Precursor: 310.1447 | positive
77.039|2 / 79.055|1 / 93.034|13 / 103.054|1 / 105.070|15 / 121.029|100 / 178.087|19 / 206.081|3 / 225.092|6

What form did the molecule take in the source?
[M+H-NH3]+
Which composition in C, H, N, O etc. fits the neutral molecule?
C19H22N2O3
Major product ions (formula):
178.087 C10H12NO2+; 121.029 C7H5O2+; 105.070 C8H9+
IHD?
10
What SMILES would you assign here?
CC(Oc1ccc(C(=O)NC(C)(C)C(N)=O)cc1)c1ccccc1
Instrument:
Bruker timsTOF Pro 2
Energy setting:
20/40/60 eV combined
Collision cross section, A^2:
188.3
